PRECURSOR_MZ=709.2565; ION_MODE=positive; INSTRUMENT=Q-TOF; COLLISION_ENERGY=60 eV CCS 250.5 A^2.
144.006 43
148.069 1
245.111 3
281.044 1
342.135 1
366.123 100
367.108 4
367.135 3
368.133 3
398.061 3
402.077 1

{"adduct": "[2M+Na]+", "neutral_mass": "343.1332", "formula": "C18H18FN3O3", "smiles": "O=C(NC1CCN(C(=O)c2cccnc2O)CC1)c1ccc(F)cc1"}
